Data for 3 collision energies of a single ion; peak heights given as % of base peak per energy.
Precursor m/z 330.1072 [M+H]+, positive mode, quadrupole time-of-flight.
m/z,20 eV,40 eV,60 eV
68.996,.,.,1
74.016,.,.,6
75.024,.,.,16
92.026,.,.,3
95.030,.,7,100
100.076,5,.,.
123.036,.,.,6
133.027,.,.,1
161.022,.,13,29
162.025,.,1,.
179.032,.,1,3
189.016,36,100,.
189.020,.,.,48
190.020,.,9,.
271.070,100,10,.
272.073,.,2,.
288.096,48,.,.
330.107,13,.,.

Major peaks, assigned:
288.096 C12H13F3N3O2+; 271.070 C12H10F3N2O2+; 161.022 C7H4F3O+
Which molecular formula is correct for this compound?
C14H14F3N3O3
SMILES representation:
CC(=O)NC(C)(C)c1noc(-c2cccc(OC(F)(F)F)c2)n1
